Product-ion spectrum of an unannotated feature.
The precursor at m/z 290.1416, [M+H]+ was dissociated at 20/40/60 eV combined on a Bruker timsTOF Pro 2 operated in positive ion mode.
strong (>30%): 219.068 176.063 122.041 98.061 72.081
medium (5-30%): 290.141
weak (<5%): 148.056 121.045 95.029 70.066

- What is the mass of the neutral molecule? 289.1339
- Write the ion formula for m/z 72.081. C4H10N+
- Write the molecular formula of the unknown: C14H16FN5O
- Structure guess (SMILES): O=C(NCc1nc(-c2ccc(F)cc2)n[nH]1)N1CCCC1
